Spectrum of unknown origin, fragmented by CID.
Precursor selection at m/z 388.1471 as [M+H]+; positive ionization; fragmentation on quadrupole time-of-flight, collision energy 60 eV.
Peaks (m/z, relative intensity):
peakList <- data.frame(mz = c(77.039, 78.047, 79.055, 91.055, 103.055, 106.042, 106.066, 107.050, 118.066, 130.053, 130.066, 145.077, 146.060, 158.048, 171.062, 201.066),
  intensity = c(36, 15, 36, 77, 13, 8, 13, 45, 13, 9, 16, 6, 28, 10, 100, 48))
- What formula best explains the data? C20H19F2N3O3
- Proposed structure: Cc1ccc(-n2[nH]c(C(=O)NCc3cccc(OCC(F)F)c3)cc2=O)cc1
